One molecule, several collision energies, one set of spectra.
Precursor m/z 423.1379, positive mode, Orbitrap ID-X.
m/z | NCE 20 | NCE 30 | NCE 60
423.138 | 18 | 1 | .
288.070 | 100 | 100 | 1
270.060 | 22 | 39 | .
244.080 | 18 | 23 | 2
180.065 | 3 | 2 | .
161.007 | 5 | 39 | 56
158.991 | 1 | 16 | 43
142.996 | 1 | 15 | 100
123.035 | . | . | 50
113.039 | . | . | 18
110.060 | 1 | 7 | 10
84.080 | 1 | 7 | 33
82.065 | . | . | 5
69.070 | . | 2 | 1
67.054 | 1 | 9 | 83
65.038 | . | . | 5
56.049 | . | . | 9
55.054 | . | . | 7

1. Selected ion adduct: [M+H]+
2. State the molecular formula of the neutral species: C20H23FN2O5S
3. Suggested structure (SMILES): COc1cccc(NC(=O)N2CCC(S(=O)(=O)c3ccc(F)cc3)CC2)c1OC
